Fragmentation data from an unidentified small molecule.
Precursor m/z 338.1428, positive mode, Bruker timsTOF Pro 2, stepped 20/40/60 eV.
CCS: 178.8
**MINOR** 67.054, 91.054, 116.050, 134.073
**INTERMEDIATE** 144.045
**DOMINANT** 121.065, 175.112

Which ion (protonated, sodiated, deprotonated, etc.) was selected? [M+H]+
Which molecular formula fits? C17H23NO4S
Annotated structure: COc1ccc(C2(C(=O)NC3CCS(=O)(=O)C3)CCCC2)cc1
